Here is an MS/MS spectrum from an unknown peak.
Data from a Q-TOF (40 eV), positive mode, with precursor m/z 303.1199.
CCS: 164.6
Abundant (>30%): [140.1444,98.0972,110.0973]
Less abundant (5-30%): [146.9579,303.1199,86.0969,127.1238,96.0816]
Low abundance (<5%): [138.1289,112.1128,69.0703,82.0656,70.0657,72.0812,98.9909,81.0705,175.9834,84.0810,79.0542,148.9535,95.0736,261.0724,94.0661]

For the [M+H]+ case the neutral comes to 303.1199 - 1.0073 = 302.1126 Da.
Candidates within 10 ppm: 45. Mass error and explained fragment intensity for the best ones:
C13H22N2O2S2 +1.2 ppm, 98%
C13H17ClF2N4 +5.4 ppm, 92%
C10H21ClF2N4S -5.7 ppm, 92%
C13H19FN2O3S +8.5 ppm, 92%
The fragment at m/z 146.9579 argues against C13H17ClF2N4, since only C13H22N2O2S2 gives a fit, namely C4H3O2S2+.
We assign C13H22N2O2S2, which fits the MS/MS peaks best (+1.2 ppm; RDBE = 4).
My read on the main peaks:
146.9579 C4H3O2S2+, loss of C9H20N2
140.1444 C9H18N+, loss of C4H5NO2S2
138.1289 C9H16N+, loss of C4H7NO2S2
127.1238 C7H15N2+, loss of C6H8O2S2
112.1128 C7H14N+, loss of C6H9NO2S2
110.0973 C7H12N+, loss of C6H11NO2S2
98.0972 C6H12N+, loss of C7H11NO2S2
96.0816 C6H10N+, loss of C7H13NO2S2
86.0969 C5H12N+, loss of C8H11NO2S2
Fragment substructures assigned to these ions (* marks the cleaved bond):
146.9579 *S(=O)(=O)c1cccs1
140.1444 *CC1CCN(CCC)CC1
138.1289 *CC1CCN(CCC)CC1
127.1238 *CN1CCC(CN*)CC1
Result: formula C13H22N2O2S2, SMILES CCCN1CCC(CNS(=O)(=O)c2cccs2)CC1
